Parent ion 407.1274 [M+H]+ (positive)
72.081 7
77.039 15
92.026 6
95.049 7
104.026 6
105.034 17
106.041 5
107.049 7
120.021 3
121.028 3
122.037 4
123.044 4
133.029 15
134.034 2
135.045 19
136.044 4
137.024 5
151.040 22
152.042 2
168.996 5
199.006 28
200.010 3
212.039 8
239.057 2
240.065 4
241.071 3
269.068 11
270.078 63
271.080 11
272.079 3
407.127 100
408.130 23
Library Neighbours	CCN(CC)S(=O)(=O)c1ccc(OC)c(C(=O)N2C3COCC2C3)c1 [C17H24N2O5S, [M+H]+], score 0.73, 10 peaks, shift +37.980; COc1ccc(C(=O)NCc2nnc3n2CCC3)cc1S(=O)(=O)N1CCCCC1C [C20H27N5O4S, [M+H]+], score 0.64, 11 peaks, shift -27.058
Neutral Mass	406.1199
Candidate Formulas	C19H22N2O6S (+0.7 ppm), C19H20ClFN4O3 (-1.7 ppm), C16H21ClF2N4O4 (-4.5 ppm), C14H24Cl2N8S (-5.0 ppm), C11H27ClN6O4S2 (-5.5 ppm); 190 CHNOPSFCl formulas within 10 ppm
Formula	C19H22N2O6S
Diagnostic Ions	135.045 = methylenedioxybenzyl or methoxybenzoyl; 105.034 = benzoyl; 77.039 = phenyl
Rdbe	10
Smiles	CCN(CC)S(=O)(=O)c1cc(C(=O)Nc2ccc3c(c2)OCO3)ccc1OC
Name	N-(1,3-dioxaindan-5-yl)-3-(diethylsulfamoyl)-4-methoxybenzamide
Instrument	Bruker timsTOF Pro 2
Collision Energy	stepped 20/40/60 eV
Ccs	201.6
